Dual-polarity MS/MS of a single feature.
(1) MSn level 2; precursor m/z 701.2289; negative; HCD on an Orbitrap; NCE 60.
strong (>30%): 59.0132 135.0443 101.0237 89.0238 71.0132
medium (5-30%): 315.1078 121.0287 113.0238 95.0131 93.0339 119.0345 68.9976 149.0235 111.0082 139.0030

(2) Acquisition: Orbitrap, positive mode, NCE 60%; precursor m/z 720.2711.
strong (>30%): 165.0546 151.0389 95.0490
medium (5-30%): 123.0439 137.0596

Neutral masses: 702.2362 from 701.2289 as [M-H]-, 702.2373 from 720.2711 as [M+NH4]+.
formula	C31H42O18
fragments	from the [M-H]- precursor, 135.0443 C8H7O2-, 101.0237 C4H5O3-, 89.0238 C3H5O3-, 71.0132 C3H3O2-, 59.0132 C2H3O2-
class	Lipids and lipid-like molecules / Saccharolipids
np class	Terpenoids; Monoterpenoids
smiles	CC=C1C(OC2OC(CO)C(O)C(O)C2O)OC=C(C(=O)OC)C1CC(=O)OCC1OC(OCCc2ccc(O)c(O)c2)C(O)C(O)C1O
name	Neonuezhenide
